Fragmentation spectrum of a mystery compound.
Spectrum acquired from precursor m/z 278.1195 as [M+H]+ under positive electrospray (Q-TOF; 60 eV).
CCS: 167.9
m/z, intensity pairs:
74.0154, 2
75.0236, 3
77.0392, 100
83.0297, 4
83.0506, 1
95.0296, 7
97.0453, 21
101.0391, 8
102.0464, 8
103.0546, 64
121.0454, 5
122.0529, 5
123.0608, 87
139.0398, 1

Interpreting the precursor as [M+H]+ gives M = 278.1195 - 1.0073, i.e. 277.1122 Da.
formula_candidates=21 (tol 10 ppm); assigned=C15H16FNO3; error=+2.9 ppm; rdbe=8
Interpreting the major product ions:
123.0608 C8H8F+, loss of C7H9NO3
103.0546 C8H7+, loss of C7H10FNO3
102.0464 C8H6+, loss of C7H11FNO3
101.0391 C8H5+, loss of C7H12FNO3
97.0453 C6H6F+, loss of C9H11NO3
Fragments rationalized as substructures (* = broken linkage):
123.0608 *Cc1ccc(C)c(F)c1
103.0546 *Cc1ccc(C)c(*)c1
102.0464 *Cc1ccc(C)c(*)c1
101.0391 *Cc1ccc(C)c(*)c1
These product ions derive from c1(C)ccc(CNC(=O)c2oc(CO)cc2C)cc1F, molecular formula C15H16FNO3.
